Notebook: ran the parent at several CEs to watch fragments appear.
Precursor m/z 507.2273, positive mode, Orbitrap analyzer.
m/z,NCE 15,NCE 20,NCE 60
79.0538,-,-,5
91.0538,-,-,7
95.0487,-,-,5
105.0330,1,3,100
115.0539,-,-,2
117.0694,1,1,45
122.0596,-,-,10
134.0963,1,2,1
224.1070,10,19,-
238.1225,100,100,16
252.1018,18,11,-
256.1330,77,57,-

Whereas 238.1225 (C16H16NO+) is the most intense fragment under gentle conditions, 105.0330 (C7H5O+) prevails under harsh ones.
Q: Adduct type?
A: [M+H]+
Q: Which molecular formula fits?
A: C32H30N2O4
Q: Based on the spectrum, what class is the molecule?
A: Organic acids and derivatives > Carboxylic acids and derivatives
Q: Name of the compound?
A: Asperphenamate
Q: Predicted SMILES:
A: O=C(NC(COC(=O)C(Cc1ccccc1)NC(=O)c1ccccc1)Cc1ccccc1)c1ccccc1
Q: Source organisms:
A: Penicillium spathulatum, Begonia nantoensis, Penicillium megasporum, Penicillium brevicompactum and 1 more
